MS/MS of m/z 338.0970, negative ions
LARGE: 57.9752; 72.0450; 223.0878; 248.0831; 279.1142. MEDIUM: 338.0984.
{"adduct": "[M-H]-", "formula": "C18H17N3O2S", "rdbe": "12", "groups": "amide; aniline nitrogen; benzene ring", "smiles": "CCC(=O)NC(=S)Nc1ccc(-c2nc3cc(C)ccc3o2)cc1", "instrument": "Orbitrap ID-X", "collision_energy": "20% (normalized)"}
